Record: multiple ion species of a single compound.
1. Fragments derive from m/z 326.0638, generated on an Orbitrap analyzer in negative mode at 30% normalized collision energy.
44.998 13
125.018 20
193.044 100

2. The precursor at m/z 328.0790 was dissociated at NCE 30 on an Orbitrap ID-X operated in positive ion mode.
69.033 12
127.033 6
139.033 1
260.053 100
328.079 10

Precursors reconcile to 327.0711 from 326.0638 as [M-H]-, 327.0717 from 328.0790 as [M+H]+.
{"formula": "C13H17N3O3S2", "fragments": "from the [M+H]+ precursor, 260.053 C9H14N3O2S2+, 127.033 C5H7N2S+, 69.033 C4H5O+", "smiles": "O=C(Nc1nc2c(s1)CN(S(=O)(=O)C1CC1)CC2)C1CC1", "name": "N-[5-(cyclopropanesulfonyl)-4H,5H,6H,7H-[1,3]thiazolo[5,4-c]pyridin-2-yl]cyclopropanecarboxamide"}
